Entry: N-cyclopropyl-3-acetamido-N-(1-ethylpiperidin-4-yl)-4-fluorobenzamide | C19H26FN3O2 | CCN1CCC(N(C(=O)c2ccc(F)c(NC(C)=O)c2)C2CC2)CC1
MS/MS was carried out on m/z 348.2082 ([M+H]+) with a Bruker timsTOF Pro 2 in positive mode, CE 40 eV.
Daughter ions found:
- Intense, over 30%: 180.0465,112.1125
- Moderate, 5 to 30%: 138.0357,110.0406,84.0811
- Faint, up to 5%: 152.0516,110.0972
Collision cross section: 185.1
